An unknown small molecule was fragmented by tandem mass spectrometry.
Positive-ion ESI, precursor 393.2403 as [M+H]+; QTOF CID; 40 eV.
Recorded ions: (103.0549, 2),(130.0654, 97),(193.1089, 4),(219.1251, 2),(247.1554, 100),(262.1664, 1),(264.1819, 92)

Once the [M+H]+ adduct is accounted for, M = 393.2403 - 1.0073 = 392.2330 Da.
Even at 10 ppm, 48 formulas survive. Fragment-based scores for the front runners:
C22H28N6O +1.4 ppm, 100%
C22H36N2S2 +2.6 ppm, 100%
C21H32N2O5 +4.8 ppm, 100%
Coverage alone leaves C22H28N6O and C22H36N2S2 tied. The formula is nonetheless C22H28N6O (+1.4 ppm, RDBE 12).
Interpretation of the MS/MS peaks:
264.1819 C13H22N5O+, loss of C9H7N
247.1554 C13H19N4O+, loss of C9H10N2
193.1089 C9H13N4O+, loss of C13H16N2
130.0654 C9H8N+, loss of C13H21N5O
The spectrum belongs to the C22H28N6O compound C1CC(NCc2cccc3cc[nH]c23)CN(c2cc(N3CCOCC3)ncn2)C1.
Any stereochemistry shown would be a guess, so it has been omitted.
